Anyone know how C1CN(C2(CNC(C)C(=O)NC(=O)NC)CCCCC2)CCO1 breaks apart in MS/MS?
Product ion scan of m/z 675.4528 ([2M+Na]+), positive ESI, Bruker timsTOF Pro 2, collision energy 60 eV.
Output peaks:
**major (over 30%)** 231.110
**moderate (5 to 30%)** 182.148,182.154
**minor (up to 5%)** 232.107
CCS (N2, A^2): 267.8
